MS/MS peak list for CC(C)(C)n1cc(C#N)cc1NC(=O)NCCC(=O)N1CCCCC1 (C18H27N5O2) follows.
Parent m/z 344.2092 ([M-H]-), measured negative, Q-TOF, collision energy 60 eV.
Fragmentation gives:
Dominant	106.042 [C5H4N3-]
Intermediate	105.033	132.020 [C6H2N3O-]
